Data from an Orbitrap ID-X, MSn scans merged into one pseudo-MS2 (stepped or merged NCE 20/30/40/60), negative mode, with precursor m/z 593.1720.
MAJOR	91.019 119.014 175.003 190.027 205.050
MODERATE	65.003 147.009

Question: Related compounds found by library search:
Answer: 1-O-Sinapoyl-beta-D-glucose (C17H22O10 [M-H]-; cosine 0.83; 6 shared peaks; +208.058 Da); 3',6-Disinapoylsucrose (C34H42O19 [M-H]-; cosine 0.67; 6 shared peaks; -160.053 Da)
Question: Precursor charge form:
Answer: [M+HCOO]-
Question: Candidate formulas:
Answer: C23H32O15 (-0.6 ppm), C29H29FN4O2S2 (+4.0 ppm), C26H25ClF4N6O (+4.3 ppm), C36H24F4O (-4.6 ppm), C21H34ClF4N4O2PS (-4.9 ppm); 309 CHNOPSFCl formulas within 5 ppm
Question: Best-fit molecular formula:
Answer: C23H32O15
Question: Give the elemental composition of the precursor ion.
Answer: C24H33O17-
Question: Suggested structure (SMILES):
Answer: COc1cc(C=CC(=O)OC2C(O)C(CO)OC2(CO)OC2OC(CO)C(O)C(O)C2O)cc(OC)c1O
Question: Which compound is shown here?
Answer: Sibiricose A6
